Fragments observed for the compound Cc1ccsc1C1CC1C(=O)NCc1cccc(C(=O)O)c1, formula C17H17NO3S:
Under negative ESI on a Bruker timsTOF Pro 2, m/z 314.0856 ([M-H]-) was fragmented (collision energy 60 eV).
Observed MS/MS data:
105.0535 6
137.0415 53 C8H9S-
145.0516 100 C9H7NO-
211.0415 9
247.0718 87
